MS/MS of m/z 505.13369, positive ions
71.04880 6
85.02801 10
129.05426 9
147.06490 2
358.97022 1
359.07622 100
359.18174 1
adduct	[M+H]+
candidate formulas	C24H24O12 (-0.7 ppm), C24H15F3N8O2 (-1.2 ppm), C21H24N6O5S2 (+2.9 ppm); 266 CHNOPSFCl formulas within 5 ppm
formula	C24H24O12
smiles	COc1cc(O)c2c(=O)c(OC3OC(C)C(O)C(O)C3O)c(-c3ccc(O)cc3)oc2c1OC(C)=O
instrument	Orbitrap ID-X
collision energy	NCE 15
